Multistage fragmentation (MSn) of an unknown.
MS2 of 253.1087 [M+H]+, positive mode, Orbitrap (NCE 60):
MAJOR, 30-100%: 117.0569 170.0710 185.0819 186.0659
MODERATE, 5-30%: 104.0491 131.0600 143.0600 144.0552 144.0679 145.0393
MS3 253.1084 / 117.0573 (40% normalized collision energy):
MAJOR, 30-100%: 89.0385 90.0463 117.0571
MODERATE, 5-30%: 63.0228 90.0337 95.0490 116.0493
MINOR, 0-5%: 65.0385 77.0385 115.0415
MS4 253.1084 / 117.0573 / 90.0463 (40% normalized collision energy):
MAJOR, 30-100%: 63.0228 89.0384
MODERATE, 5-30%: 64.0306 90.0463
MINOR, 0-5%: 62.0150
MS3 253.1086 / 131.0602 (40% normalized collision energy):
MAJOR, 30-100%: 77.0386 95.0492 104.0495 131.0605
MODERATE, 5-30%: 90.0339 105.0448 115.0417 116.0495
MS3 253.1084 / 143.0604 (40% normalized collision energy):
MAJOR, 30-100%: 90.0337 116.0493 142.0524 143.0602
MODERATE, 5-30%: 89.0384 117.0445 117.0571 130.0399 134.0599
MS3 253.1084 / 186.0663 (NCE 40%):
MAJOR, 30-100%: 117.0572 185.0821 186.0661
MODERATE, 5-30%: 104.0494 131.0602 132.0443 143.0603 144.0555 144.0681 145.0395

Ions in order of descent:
C14H13N4O+, minus C6H6N2O gives C8H7N2+
C14H13N4O+, minus C5H6N2O gives C9H7N2+
Q: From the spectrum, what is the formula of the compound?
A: C14H12N4O
Q: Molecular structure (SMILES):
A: c1cc(-c2noc(C3CC3)n2)cc(-n2ccnc2)c1
